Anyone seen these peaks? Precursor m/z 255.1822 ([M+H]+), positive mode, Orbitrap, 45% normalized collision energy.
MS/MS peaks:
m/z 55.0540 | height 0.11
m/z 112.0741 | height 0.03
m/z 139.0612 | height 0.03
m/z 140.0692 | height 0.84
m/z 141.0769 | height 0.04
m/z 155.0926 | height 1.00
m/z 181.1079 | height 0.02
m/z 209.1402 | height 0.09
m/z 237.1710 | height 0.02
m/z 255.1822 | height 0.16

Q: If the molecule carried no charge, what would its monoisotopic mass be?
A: 254.1743
Q: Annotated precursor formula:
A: C12H23N4O2+
Q: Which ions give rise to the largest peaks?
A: 209.1402 C10H17N4O+, 155.0926 C6H11N4O+, 141.0769 C5H9N4O+, 140.0692 C5H8N4O+, 55.0540 C4H7+
Q: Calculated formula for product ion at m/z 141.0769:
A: C5H9N4O+
Q: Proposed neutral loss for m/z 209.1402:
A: C2H6O
Q: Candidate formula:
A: C12H22N4O2
Q: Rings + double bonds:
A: 4
Q: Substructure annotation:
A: alcohol, methoxy, aniline nitrogen, pyrimidine
Q: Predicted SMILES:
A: C(CCC)C(CO)Nc1nc(NC)ncc1OC
Q: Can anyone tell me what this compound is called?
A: Interferon receptor agonist
